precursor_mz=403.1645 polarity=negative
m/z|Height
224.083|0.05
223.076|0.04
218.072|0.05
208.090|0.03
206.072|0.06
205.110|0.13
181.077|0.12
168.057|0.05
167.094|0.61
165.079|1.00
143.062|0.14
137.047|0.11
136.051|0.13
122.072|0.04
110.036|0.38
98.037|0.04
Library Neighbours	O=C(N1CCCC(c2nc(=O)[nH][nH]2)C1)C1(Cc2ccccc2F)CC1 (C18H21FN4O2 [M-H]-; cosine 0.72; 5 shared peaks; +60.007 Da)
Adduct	[M-H]-
Formula	C20H20N8O2
Precursor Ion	C20H19N8O2-
Fragments	167.094 C7H11N4O-, 165.079 C7H9N4O-, 137.047 C5H5N4O-, 136.051 C6H6N3O-, 122.072 C6H8N3-, 110.036 C4H4N3O-, 98.037 C3H4N3O-
Groups	amide, benzene ring, pyridine, piperidine
Smiles	Cc1c(C(=O)N2CCCC(c3nc(=O)[nH][nH]3)C2)nnn1-c1cccc2cccnc12
Instrument	Bruker timsTOF Pro 2
Collision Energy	60 eV
Ccs	194.9
